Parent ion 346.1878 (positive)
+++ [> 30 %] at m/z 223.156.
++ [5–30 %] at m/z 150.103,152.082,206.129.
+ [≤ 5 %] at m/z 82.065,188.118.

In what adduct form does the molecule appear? [M+H]+
Candidate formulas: C9H25ClFN9O2 (+0.4 ppm), C17H23N5O3 (+1.3 ppm), C14H24FN5O4 (-2.1 ppm); 37 CHNOPSFCl formulas within 10 ppm
Q: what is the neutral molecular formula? C17H23N5O3
Compound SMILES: CCc1oncc1C(=O)NC1CCN(c2cc(C)nc(CO)n2)CC1
Instrument: Bruker timsTOF Pro 2
CE: 40 eV
Collision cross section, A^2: 183.5
